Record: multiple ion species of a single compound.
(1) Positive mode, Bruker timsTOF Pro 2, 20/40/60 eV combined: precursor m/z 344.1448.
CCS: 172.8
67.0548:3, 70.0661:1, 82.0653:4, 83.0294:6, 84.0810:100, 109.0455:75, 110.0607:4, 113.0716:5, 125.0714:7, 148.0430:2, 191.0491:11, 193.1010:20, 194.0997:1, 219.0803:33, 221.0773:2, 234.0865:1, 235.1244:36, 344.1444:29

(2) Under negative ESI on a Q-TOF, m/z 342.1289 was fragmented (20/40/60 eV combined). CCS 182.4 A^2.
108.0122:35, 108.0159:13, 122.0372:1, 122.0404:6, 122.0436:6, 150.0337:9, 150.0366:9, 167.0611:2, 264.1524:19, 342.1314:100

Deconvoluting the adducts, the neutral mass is 343.1375 from 344.1448 as [M+H]+; 343.1362 from 342.1289 as [M-H]-.
FORMULA	C15H22FN3O3S
FRAGMENTS	from the [M-H]- precursor, 264.1524 C14H19FN3O-; 150.0366 C8H5FNO-; 122.0404 C7H5FN-; 108.0122 C2H6NO2S-
NAME	N-[(4-fluorophenyl)methyl]-4-(N-methylmethanesulfonamido)piperidine-1-carboxamide
SMILES	CN(C1CCN(C(=O)NCc2ccc(F)cc2)CC1)S(C)(=O)=O
